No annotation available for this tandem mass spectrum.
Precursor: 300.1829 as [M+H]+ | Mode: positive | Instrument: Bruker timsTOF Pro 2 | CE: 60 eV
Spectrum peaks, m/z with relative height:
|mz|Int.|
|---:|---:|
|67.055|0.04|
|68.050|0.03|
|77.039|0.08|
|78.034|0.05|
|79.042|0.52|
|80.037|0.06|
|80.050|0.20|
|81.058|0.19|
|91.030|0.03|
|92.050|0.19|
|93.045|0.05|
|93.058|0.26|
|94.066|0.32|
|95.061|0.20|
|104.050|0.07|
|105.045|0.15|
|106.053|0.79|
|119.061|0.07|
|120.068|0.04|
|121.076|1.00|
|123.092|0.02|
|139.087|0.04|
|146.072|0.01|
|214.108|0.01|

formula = C16H21N5O
smiles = CC(C1CC1)n1nccc1NC(=O)c1cc(N(C)C)ccn1
